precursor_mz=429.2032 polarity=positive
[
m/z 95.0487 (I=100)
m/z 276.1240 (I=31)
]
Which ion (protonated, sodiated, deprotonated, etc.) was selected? [M+H]+
What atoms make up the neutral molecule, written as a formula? C24H24N6O2
Molecular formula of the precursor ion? C24H25N6O2+
Canonical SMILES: Cc1ccc(CNC(=O)CCc2nnc3c4cc(-c5ccc(C)c(C)c5)nn4ccn23)o1
Instrument: Orbitrap ID-X
CE: 60% (normalized)
